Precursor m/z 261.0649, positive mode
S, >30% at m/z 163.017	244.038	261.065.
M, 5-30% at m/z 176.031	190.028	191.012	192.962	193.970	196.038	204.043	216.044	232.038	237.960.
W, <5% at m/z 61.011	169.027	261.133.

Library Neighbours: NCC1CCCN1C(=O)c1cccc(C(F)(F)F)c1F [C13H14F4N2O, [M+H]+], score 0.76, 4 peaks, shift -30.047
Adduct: [M+H]+
Formula: C11H8F4N2O
Smiles: NCc1cc(-c2ccc(F)c(C(F)(F)F)c2)no1
Instrument: Orbitrap ID-X
Collision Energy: stepped or merged NCE 20/30/60
